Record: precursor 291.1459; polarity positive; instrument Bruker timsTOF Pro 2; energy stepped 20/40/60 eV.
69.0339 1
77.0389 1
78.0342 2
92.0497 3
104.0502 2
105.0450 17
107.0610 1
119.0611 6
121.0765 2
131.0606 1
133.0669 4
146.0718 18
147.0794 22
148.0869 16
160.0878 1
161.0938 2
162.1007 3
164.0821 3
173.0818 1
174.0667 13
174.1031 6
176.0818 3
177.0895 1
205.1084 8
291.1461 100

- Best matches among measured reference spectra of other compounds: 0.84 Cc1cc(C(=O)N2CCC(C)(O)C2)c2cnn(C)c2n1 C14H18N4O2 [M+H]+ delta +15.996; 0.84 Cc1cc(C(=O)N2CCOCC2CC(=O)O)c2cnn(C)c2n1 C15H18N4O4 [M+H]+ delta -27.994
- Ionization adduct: [M+H]+
- Which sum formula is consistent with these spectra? C14H18N4O3
- Structural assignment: C1OCC(N(C)C(=O)c2cc(C)nc3c2cnn3C)C1O
